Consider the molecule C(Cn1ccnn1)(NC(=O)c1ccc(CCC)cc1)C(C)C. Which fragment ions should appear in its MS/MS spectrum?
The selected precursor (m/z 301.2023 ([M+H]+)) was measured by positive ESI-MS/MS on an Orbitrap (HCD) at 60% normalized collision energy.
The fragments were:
Product m/z:
69.0695; 79.0538; 91.0538; 117.0695; 119.0852; 137.0957; 146.0961; 147.0800; 232.1692
INTENSITY:
3; 2; 37; 4; 2; 7; 3; 100; 4
